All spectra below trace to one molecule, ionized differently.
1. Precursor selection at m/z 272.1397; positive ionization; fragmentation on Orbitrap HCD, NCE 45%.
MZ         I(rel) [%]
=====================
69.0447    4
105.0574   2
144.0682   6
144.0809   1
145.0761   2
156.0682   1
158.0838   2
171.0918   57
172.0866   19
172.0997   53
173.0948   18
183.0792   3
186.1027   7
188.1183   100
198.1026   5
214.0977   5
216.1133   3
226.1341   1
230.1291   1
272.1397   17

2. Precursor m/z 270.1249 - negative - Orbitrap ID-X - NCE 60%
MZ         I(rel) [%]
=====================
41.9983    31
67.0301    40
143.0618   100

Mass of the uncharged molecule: 271.1324 from 272.1397 as [M+H]+; 271.1322 from 270.1249 as [M-H]-.
Molecular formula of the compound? C15H17N3O2. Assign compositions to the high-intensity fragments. from the [M+H]+ precursor, 188.1183 C11H14N3+, 173.0948 C10H11N3+, 172.0997 C11H12N2+, 172.0866 C10H10N3+, 171.0918 C11H11N2+. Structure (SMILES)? C1(O)(C(=O)NC(C)c2ccc(-n3ccnc3)cc2)CC1.
